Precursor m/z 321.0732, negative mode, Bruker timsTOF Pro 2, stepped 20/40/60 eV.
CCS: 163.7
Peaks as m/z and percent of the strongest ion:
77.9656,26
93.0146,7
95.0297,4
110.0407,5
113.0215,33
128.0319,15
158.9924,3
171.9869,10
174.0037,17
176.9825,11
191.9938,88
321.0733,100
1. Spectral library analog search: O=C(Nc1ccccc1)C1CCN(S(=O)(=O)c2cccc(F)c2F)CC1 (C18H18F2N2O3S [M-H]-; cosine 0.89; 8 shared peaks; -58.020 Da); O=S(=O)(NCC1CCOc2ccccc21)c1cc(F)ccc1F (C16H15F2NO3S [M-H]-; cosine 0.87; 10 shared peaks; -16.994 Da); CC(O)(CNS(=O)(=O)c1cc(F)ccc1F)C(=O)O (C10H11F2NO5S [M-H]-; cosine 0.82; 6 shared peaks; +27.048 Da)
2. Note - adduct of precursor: [M-H]-
3. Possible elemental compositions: C15H18N2O2S2 (-1.5 ppm), C12H16F2N2O4S (+1.8 ppm), C10H18F4N2OS2 (+2.5 ppm), C13H19ClO7 (-4.5 ppm), C10H20ClFO8 (-8.1 ppm); 86 CHNOPSFCl formulas within 10 ppm
4. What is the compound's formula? C12H16F2N2O4S
5. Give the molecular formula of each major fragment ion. 191.9938 C6H4F2NO2S-, 113.0215 C6H3F2-, 77.9656 NO2S-
6. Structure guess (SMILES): S(=O)(=O)(NC(CCCCN)C(=O)O)c1cccc(F)c1F
7. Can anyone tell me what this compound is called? (2S)-6-amino-2-(2,3-difluorobenzenesulfonamido)hexanoic acid
